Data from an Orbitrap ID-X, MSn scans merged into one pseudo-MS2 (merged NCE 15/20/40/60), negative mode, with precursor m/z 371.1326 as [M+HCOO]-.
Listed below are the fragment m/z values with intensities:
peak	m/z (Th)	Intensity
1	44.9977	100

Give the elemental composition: C15H17F3N4O
Resolved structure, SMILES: CCC(=O)NCc1cn(C(C)c2ccc(C(F)(F)F)cc2)nn1
